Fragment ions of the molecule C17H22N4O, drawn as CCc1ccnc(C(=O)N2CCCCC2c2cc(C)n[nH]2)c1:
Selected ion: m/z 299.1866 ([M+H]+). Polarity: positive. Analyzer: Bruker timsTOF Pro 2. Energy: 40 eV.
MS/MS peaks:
strong (>30%): 95.061 [C5H7N2+] 106.066 [C7H8N+] 149.108 [C9H13N2+]
medium (5-30%): 79.055 93.058 [C6H7N+] 94.066 [C6H8N+] 108.082 [C7H10N+] 121.077 [C7H9N2+] 124.076 133.077 [C8H9N2+] 134.061 [C8H8NO+] 281.177 [C17H21N4+]
